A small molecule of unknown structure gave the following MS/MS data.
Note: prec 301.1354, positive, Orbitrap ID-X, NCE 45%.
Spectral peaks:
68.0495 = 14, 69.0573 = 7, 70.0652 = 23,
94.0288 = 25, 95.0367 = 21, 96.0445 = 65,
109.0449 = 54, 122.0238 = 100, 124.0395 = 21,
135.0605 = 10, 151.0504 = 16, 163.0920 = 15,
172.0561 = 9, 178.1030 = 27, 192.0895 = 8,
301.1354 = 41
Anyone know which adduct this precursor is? [M+H]+. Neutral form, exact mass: 300.1274. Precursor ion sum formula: C17H18FN2O2+. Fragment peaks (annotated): 122.0238 C6H4NO2+; 109.0449 C7H6F+; 96.0445 C5H6NO+. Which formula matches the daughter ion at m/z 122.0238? C6H4NO2+. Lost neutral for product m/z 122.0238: C11H14FN. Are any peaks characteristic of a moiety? 109.0449 = fluorobenzyl; 70.0652 = pyrrolinium (proline/pyrrolidine immonium). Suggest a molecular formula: C17H17FN2O2. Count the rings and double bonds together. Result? 10. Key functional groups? amide; benzene ring; pyridine; pyrrolidine; aryl fluoride. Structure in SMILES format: [nH]1ccc(C(=O)N2CCC(Cc3ccc(F)cc3)C2)cc1=O.
